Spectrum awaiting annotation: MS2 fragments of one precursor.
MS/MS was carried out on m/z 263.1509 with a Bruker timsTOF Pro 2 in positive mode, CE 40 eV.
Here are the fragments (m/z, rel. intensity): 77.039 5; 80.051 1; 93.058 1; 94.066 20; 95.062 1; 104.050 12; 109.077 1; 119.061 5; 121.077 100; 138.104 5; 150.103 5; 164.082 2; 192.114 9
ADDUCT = [M+H]+
PRECURSOR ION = C13H19N4O2+
FRAGMENTS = 192.114 C10H14N3O+; 150.103 C8H12N3+; 138.104 C7H12N3+; 121.077 C7H9N2+; 119.061 C7H7N2+; 104.050 C7H6N+; 94.066 C6H8N+
FORMULA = C13H18N4O2
GROUPS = amide; imidazole
SMILES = CC(=O)N1CC(C(=O)NC2CCc3[nH]cnc3C2)C1
